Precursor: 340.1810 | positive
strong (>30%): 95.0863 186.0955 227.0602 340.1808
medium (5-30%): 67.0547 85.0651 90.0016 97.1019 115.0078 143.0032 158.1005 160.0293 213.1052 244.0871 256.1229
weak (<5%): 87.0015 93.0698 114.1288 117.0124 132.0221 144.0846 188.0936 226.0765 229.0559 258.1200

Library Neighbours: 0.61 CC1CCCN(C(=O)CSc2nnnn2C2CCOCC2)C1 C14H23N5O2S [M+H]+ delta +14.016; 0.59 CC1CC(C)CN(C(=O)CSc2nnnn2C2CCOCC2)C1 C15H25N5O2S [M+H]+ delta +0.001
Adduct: [M+H]+
Neutral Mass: 339.1729
Formula: C15H25N5O2S
Groups: amide; thioether
Smiles: CC1CCC(NC(=O)CSc2nnnn2C2CCOCC2)CC1
Instrument: Bruker timsTOF Pro 2
Collision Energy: stepped 20/40/60 eV
Ccs: 188.8
